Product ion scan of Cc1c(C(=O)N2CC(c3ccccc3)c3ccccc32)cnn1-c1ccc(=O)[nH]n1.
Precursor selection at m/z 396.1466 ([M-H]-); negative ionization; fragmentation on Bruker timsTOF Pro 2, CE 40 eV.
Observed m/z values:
m/e  RA  label
108.034  0.03
109.042  0.03  C5H5N2O-
117.047  0.03
118.029  0.08  C7H4NO-
134.038  0.03  C6H4N3O-
147.032  0.04
147.055  0.05
173.035  0.03
173.039  0.03
173.049  0.09
192.083  0.58  C14H10N-
194.097  0.52  C14H12N-
216.080  0.03
269.112  0.03
286.096  0.04  C18H12N3O-
302.130  0.13  C19H16N3O-
327.138  0.03
340.151  0.04
342.127  0.03
396.147  1.00  C23H18N5O2-
Collision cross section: 284.9
